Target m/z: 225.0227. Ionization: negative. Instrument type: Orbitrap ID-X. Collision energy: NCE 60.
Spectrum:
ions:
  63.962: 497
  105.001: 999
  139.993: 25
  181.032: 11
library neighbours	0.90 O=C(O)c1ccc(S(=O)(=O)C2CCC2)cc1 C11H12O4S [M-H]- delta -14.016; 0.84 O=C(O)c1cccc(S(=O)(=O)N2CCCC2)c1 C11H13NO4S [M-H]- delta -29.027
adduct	[M-H]-
neutral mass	226.0300
candidate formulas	C10H10O4S (0.0 ppm), C13H7ClN2 (+0.9 ppm), C10H8ClFN2O (-4.2 ppm); 9 CHNOPSFCl formulas within 5 ppm
formula	C10H10O4S
fragments	105.001 C3H5O2S-; 63.962 O2S-
smiles	O=C(O)c1ccc(S(=O)(=O)C2CC2)cc1
